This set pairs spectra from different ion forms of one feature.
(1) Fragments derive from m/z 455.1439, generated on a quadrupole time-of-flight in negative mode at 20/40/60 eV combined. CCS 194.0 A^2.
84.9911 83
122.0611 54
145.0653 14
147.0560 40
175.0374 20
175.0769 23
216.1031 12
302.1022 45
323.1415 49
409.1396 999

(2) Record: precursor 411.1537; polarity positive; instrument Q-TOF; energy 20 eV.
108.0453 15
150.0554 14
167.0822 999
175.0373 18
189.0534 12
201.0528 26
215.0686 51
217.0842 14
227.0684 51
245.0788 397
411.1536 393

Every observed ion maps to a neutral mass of 410.1457 from 455.1439 as [M+HCOO]-, 410.1464 from 411.1537 as [M+H]+.
FORMULA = C20H21F3N2O4
FRAGMENTS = from the [M+H]+ precursor, 245.0788 C12H12F3O2+; 227.0684 C12H10F3O+; 215.0686 C11H10F3O+
SMILES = c1(CCC(=O)NC2(c3cccc(OC(F)(F)F)c3)CCOCC2)ccc(=O)[nH]c1
NAME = 3-(6-oxo-1,6-dihydropyridin-3-yl)-N-{4-[3-(trifluoromethoxy)phenyl]oxan-4-yl}propanamide
